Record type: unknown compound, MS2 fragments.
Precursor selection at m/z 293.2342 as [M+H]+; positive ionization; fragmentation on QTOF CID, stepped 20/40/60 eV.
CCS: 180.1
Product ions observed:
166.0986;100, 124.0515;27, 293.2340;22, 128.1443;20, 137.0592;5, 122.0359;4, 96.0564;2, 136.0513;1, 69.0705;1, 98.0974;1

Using [M+H]+, the arithmetic 293.2342 - 1.0073 gives 292.2269 Da for M.
Searched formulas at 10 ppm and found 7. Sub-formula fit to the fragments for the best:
C13H29FN4O2 -1.8 ppm, 14%
C16H28N4O +2.1 ppm, 100%
C14H33N2O2P -3.6 ppm, 14%
C9H25FN10 +7.4 ppm, 14%
Checked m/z 166.0986 again - fits C8H12N3O+ under C16H28N4O, nothing fits under C9H25FN10.
Record: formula C16H28N4O; mass accuracy +2.1 ppm; RDBE 5; chosen by fragment support.
What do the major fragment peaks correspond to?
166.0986 C8H12N3O+, loss of C8H17N
137.0592 C6H7N3O+, loss of C10H22N
128.1443 C8H18N+, loss of C8H11N3O
124.0515 C5H6N3O+, loss of C11H23N
122.0359 C5H4N3O+, loss of C11H25N
Substructures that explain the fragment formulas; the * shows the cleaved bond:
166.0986 *C(=O)Nc1cc(CCC)nn1C
137.0592 *Cc1cc(NC(*)=O)n(C)n1
128.1443 *N1CCCC(CC)CC1
124.0515 *C(=O)Nc1cc(*)nn1C
Pretty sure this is CCCc1cc(NC(=O)N2CCCC(CC)CC2)n(C)n1 - formula checks out as C16H28N4O.
